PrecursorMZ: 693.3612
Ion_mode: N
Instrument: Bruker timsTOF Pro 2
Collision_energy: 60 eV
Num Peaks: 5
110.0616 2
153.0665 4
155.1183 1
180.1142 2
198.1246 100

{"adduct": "[2M-H]-", "formula": "C18H25N3O4", "smiles": "CN(C)C(=O)N1CCC(C(=O)NCC(C(=O)O)c2ccccc2)CC1"}
